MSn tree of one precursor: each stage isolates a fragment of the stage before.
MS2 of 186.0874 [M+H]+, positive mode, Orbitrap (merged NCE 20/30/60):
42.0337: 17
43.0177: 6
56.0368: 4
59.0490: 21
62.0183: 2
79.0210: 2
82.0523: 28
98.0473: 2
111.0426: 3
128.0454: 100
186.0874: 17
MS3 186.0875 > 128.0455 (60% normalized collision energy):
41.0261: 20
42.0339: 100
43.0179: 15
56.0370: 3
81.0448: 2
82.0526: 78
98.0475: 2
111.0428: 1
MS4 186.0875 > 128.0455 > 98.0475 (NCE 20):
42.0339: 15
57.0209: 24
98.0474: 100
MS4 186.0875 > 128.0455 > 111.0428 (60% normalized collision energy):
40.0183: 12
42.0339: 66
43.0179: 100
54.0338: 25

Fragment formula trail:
C7H12N3O3+ -(C3H6O)-> C4H6N3O2+ -(NO)-> C4H6N2O+
C7H12N3O3+ -(C3H6O)-> C4H6N3O2+ -(HO)-> C4H5N3O+
formula	C7H11N3O3
class	Imidazoles
name	Secnidazole
smiles	Cc1ncc([N+](=O)[O-])n1CC(C)O
